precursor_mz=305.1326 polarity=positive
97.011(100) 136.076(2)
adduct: [M+H]+
formula: C16H20N2O2S
rdbe: 8
smiles: COc1ccccc1NC(=O)C(C)N(C)Cc1cccs1
instrument: Bruker timsTOF Pro 2
collision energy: 40 eV
ccs: 174.2
